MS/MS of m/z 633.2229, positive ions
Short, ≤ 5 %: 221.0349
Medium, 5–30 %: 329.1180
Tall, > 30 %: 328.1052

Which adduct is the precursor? [2M+Na]+
Neutral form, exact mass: 305.1164
Formula: C18H15N3O2
Which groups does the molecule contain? aniline nitrogen; benzene ring; furan; pyrimidine
Which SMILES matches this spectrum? CN(Cc1nc2c(oc3ccccc32)c(=O)[nH]1)c1ccccc1
Instrument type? Bruker timsTOF Pro 2
Which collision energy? 40 eV
CCS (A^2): 255.2
